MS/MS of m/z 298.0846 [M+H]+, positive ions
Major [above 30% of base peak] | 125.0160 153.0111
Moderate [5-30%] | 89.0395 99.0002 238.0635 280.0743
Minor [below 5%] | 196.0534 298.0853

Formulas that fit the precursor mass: C14H16ClNO4 (+1.8 ppm), C15H12ClN5 (-2.7 ppm), C8H16F4NO4P (+6.8 ppm); 46 CHNOPSFCl formulas within 10 ppm. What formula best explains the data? C14H16ClNO4. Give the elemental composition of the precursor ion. C14H17ClNO4+. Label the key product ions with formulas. 238.0635 C12H13ClNO2+, 153.0111 C8H6ClO+, 125.0160 C7H6Cl+. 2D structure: c1(C)cccc(C(=O)N2CCOCC2CC(=O)O)c1Cl. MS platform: Bruker timsTOF Pro 2. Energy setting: 20/40/60 eV combined. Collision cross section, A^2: 160.3.
